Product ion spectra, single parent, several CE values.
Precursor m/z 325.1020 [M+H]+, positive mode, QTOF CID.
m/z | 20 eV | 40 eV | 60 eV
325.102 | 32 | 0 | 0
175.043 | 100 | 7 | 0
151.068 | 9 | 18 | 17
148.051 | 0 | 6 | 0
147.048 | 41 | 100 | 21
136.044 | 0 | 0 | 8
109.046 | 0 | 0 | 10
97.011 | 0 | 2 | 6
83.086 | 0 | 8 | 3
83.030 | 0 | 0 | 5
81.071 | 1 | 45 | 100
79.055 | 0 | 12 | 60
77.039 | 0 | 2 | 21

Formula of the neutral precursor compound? C15H17FN2O3S. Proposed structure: Cc1ccc(F)c(-c2noc(CC3CCCS(=O)(=O)C3)n2)c1.
